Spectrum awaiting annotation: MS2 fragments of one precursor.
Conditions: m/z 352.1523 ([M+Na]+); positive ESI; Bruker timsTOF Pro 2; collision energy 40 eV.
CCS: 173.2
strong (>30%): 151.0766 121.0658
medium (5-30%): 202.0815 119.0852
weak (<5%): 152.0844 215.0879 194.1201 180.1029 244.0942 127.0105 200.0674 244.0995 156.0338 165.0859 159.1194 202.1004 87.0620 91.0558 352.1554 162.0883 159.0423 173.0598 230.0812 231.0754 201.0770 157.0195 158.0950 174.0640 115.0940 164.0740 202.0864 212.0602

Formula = C19H23NO4
Smiles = c1cc(OC)cc(OC)c1CN(C)C(=O)COc1ccc(C)cc1
